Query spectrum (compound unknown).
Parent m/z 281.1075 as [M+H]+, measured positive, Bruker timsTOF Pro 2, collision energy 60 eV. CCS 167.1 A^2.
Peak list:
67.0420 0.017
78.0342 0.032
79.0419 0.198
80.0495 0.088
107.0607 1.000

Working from [M+H]+: M = 281.1075 - 1.0073 = 280.1002 Da.
Taking C12H16N4O2S from the 31 candidates at 10 ppm (+3.0 ppm error, RDBE 7).
Annotated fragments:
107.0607 C6H7N2+, loss of C6H10N2O2S
80.0495 C5H6N+, loss of C7H11N3O2S
79.0419 C5H5N+, loss of C7H12N3O2S
78.0342 C5H4N+, loss of C7H13N3O2S
Likely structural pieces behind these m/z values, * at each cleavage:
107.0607 *N(C)c1cccnc1
80.0495 *c1cccnc1
79.0419 *c1cccnc1
78.0342 *c1cccnc1
Record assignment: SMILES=CC(C)n1cc(S(=O)(=O)N(C)c2cccnc2)cn1; formula=C12H16N4O2S
Alternative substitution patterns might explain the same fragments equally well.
